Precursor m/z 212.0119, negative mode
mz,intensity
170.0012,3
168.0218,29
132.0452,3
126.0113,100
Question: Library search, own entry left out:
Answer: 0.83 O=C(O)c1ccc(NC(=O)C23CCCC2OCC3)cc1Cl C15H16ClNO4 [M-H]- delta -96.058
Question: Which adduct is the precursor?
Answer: [M-H]-
Question: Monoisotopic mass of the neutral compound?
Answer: 213.0193
Question: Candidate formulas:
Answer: C9H8ClNO3 (-0.4 ppm), C7H4FN3O4 (+2.8 ppm), C4H9Cl2N5O (+3.6 ppm), C5H6F3N3OS (+3.8 ppm); 8 CHNOPSFCl formulas within 5 ppm
Question: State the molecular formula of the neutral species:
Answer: C9H8ClNO3
Question: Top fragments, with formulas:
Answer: 170.0012 C7H5ClNO2-, 168.0218 C8H7ClNO-, 126.0113 C6H5ClN-
Question: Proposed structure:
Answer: CC(=O)Nc1cc(Cl)ccc1C(=O)O
Question: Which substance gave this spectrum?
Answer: 2-acetamido-4-chlorobenzoic acid
Question: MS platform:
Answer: Orbitrap ID-X
Question: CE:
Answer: NCE 30
